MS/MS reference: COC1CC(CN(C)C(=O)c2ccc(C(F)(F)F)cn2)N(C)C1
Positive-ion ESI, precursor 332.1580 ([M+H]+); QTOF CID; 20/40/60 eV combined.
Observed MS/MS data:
```text
332.159 <100>
128.107 <79>
96.081 <28>
146.022 <12>
94.066 <10>
82.065 <7>
81.058 <6>
80.050 <3>
```
CCS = 172.3
